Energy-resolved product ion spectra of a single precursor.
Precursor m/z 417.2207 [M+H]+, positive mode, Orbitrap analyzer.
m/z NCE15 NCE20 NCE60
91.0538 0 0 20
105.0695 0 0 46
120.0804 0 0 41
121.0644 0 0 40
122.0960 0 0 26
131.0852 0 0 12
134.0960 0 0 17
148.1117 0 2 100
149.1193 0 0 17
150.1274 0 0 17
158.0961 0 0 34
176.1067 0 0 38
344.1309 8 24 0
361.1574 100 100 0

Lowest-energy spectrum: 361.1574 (C19H25N2O3S+) on top. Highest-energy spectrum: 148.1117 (C10H14N+) on top.
Q: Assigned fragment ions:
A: 361.1574 C19H25N2O3S+; 344.1309 C19H22NO3S+; 176.1067 C11H14NO+; 158.0961 C11H12N+; 150.1274 C10H16N+; 149.1193 C10H15N+; 148.1117 C10H14N+; 134.0960 C9H12N+
Q: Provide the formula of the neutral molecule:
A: C23H32N2O3S
Q: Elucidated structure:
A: C(C)(C)(C)NS(=O)(=O)c1ccc(CCC(=O)Nc2c(CC)cccc2CC)cc1
